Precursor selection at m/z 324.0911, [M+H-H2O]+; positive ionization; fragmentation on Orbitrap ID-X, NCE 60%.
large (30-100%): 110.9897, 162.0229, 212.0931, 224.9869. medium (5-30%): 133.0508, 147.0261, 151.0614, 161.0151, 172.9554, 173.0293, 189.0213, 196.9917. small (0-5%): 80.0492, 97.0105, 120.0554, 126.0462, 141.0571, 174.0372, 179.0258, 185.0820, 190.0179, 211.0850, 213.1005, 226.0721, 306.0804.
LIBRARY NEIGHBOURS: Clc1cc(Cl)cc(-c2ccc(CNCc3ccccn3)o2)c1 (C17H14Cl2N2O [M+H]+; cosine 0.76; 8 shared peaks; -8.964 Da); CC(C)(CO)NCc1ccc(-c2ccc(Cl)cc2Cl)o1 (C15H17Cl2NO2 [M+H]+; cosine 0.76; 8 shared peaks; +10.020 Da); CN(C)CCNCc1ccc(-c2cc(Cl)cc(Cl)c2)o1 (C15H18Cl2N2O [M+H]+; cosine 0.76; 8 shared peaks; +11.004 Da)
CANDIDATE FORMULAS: C16H15N5O2S (-0.8 ppm), C11H21ClF4NO2P (+2.7 ppm), C12H18ClF2N3O4 (-2.9 ppm), C13H22ClFNO4P (-4.4 ppm), C9H17F5N3O3P (+4.7 ppm); 40 CHNOPSFCl formulas within 5 ppm
FORMULA: C16H15N5O2S
SMILES: Cn1cnc2c(NCC(O)c3ccc(-c4cccs4)o3)ncnc21
